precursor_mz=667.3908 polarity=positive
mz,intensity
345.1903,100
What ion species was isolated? [2M+Na]+. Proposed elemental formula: C16H26N4O3. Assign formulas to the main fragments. 345.1903 C16H26N4NaO3+. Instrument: Bruker timsTOF Pro 2. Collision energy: 40 eV. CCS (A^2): 255.4.
